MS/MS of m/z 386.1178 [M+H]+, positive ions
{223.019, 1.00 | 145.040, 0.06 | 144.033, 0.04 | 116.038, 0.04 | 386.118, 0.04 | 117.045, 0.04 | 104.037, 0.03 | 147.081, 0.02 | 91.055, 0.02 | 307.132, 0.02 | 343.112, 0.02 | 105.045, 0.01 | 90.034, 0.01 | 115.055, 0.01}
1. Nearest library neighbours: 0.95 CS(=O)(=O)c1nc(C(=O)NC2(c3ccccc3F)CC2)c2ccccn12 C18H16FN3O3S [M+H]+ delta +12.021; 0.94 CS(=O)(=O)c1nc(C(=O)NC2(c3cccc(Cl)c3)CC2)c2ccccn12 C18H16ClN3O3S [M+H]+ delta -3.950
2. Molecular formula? C19H19N3O4S
3. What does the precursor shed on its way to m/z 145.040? C11H15NO3S
4. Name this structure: 3-methanesulfonyl-N-[1-(3-methoxyphenyl)cyclopropyl]imidazo[1,5-a]pyridine-1-carboxamide
5. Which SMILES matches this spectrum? COc1cccc(C2(NC(=O)c3nc(S(C)(=O)=O)n4ccccc34)CC2)c1
6. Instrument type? Bruker timsTOF Pro 2
7. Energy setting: 20/40/60 eV combined
8. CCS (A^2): 192.8
